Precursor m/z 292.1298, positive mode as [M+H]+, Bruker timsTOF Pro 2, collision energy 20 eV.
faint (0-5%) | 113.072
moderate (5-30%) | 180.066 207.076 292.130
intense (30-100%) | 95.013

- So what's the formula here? C14H17N3O4
- Give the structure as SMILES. C(C)(C)c1nnc(C2COCCN2C(=O)c2ccoc2)o1
